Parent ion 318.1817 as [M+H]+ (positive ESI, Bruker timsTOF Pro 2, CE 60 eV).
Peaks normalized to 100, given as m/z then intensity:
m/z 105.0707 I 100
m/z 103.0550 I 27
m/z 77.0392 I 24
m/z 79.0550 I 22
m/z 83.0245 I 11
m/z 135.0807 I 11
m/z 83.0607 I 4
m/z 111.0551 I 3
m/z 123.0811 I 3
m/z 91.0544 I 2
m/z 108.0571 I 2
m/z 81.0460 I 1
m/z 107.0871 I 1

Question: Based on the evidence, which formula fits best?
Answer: C17H23N3O3
Question: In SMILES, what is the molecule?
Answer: Cc1ccc(C)c(OCCC(=O)N(C)C(C)c2nc(C)no2)c1
